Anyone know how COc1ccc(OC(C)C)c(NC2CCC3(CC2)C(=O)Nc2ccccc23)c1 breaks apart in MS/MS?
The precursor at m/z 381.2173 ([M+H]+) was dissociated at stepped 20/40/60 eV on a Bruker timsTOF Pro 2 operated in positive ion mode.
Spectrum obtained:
> 30 %	140.071 [C7H10NO2+]; 158.060 [C10H8NO+]; 182.115; 200.107 [C13H14NO+]; 381.218 [C23H29N2O3+]
5–30 %	67.054 [C5H7+]; 95.049 [C6H7O+]; 122.060 [C7H8NO+]; 123.044 [C7H7O2+]; 128.050 [C9H6N+]; 130.065 [C9H8N+]; 132.045 [C8H6NO+]; 134.060 [C8H8NO+]; 139.063 [C7H9NO2+]; 146.060 [C9H8NO+]; 339.170 [C20H23N2O3+]
CCS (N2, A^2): 194.4
